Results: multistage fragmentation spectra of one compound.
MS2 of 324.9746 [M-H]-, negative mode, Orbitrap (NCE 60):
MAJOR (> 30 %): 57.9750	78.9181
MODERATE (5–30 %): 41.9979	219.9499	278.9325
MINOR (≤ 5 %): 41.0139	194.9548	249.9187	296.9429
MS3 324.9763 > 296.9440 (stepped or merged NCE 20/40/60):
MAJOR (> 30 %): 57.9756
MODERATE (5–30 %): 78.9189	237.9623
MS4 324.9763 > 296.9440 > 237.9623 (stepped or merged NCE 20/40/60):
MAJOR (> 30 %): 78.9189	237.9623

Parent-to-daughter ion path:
C11H10BrN4OS- -(C2H4)-> C9H6BrN4OS- -(CHNS)-> C8H5BrN3O-
1. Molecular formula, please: C11H11BrN4OS
2. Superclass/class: Aryl thioethers
3. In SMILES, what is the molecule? CCSc1nc(=O)c(-c2cc(Br)ccc2N)n[nH]1
